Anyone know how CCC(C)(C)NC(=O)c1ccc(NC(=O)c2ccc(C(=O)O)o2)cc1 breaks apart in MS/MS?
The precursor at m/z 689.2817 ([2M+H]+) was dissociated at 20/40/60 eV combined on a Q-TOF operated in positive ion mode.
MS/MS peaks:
**intense, above 30% of base peak** 258.042 [C13H8NO5+], 275.067 [C13H11N2O5+], 345.145 [C18H21N2O5+]
**moderate, 5-30%** 232.062 [C12H10NO4+], 257.060
**faint, below 5%** 121.029, 245.096
